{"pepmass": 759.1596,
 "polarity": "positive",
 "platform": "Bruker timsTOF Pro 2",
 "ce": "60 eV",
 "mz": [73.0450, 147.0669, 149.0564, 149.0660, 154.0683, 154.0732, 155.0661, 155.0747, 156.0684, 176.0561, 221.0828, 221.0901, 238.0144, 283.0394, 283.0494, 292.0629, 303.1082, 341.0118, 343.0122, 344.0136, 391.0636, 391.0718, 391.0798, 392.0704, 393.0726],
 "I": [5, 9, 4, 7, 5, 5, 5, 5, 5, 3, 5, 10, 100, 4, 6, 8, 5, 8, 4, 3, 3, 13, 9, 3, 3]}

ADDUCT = [2M+Na]+
FORMULA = C16H20N2O4S2
RDBE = 8
GROUPS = carboxylic acid, sulfonamide, benzene ring, thiazole
SMILES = CCC(C)(NS(=O)(=O)Cc1cccc(C(=O)O)c1)c1nc(C)cs1
NAME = 3-({[2-(4-methyl-1,3-thiazol-2-yl)butan-2-yl]sulfamoyl}methyl)benzoic acid
